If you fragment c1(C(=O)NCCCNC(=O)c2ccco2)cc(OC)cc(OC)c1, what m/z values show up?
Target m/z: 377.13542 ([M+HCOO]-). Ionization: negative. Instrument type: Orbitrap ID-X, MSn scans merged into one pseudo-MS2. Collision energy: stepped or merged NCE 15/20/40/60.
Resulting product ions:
strong (>30%): 41.99836 44.99775 67.01888 331.12992
medium (5-30%): 263.10356
weak (<5%): 41.00314 49.00823
